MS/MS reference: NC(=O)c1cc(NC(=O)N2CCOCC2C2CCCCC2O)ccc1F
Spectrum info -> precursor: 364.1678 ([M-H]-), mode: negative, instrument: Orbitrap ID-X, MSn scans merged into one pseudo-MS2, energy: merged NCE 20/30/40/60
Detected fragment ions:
productMz = { 41.998, 50.003, 90.035, 110.041, 153.047, 154.123, 179.025, 364.167 };
h = { 100, 4, 16, 7, 10, 3, 17, 18 };
ann = ["CNO-", "C3N-", "C6H4N-", "C6H5FN-", "C7H6FN2O-", "C9H16NO-", "", "C18H23FN3O4-"]
